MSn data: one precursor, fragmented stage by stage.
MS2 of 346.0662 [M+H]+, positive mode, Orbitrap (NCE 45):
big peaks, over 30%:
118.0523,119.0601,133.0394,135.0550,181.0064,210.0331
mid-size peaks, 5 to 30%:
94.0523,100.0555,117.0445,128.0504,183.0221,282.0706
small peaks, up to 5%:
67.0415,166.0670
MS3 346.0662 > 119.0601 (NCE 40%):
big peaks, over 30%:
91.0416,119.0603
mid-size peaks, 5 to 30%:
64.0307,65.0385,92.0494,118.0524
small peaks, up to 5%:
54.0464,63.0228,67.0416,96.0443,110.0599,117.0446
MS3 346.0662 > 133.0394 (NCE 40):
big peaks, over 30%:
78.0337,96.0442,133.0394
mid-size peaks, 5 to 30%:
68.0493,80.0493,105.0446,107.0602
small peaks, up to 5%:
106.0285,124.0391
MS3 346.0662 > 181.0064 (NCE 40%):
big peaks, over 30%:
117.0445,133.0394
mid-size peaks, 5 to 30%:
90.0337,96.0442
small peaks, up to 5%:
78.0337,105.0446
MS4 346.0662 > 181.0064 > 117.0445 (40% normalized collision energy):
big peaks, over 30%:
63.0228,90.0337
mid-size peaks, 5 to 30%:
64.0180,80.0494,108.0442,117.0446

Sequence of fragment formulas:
C13H14F2N3O4S+ -(C6H7F2NO4S)-> C7H7N2+
C13H14F2N3O4S+ -(C6H9F2NO2)-> C7H5N2O2S+ -(O2S)-> C7H5N2+
{"formula": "C13H13F2N3O4S", "smiles": "c1ccnc2[nH]cc(S(=O)(=O)N3CCC(F)(F)C(C(=O)O)C3)c12"}
